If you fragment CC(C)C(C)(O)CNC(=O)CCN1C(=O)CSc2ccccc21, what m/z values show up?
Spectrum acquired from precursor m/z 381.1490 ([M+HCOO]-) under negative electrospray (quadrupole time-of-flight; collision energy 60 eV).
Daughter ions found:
INTENSE: 136.023 [C7H6NS-]	164.019 [C8H6NOS-]
MODERATE: 118.032 [C4H8NOS-]	131.036	135.010
FAINT: 128.041	134.007 [C7H4NS-]
